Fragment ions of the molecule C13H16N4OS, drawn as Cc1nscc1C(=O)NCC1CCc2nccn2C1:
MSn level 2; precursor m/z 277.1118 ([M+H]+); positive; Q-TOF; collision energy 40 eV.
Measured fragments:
126.001 / 100 "C5H4NOS+";
135.092 / 39 "C8H11N2+";
178.098 / 21 "C9H12N3O+";
277.112 / 14 "C13H17N4OS+";
121.076 / 9 "C7H9N2+";
120.069 / 8 "C7H8N2+";
153.102 / 7;
81.045 / 7 "C4H5N2+";
119.061 / 6 "C7H7N2+";
133.076 / 5 "C8H9N2+";
194.075 / 5;
84.974 / 5;
122.084 / 4 "C7H10N2+";
123.092 / 4 "C7H11N2+";
82.052 / 3 "C4H6N2+"
